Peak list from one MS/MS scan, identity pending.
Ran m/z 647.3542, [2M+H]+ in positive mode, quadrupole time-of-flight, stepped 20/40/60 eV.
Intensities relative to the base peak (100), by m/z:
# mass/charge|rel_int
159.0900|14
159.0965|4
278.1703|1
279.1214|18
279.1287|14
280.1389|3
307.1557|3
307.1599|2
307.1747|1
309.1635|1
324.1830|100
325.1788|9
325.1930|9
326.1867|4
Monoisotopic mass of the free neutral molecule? 323.1746
What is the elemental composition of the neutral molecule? C18H21N5O
Note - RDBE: 11
Functional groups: amide, benzene ring, pyridine, imidazole
Output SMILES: CCNC(=O)c1ccc(NCCCc2nc3ccccc3[nH]2)nc1
